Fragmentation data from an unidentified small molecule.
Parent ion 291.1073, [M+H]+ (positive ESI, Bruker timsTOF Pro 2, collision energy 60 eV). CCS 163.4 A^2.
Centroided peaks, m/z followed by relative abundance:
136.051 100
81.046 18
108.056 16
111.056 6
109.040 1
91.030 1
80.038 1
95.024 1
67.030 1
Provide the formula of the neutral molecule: C11H13F3N4O2. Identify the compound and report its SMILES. COC1(C(F)(F)F)CN(C(=O)Nc2ccnnc2C)C1.
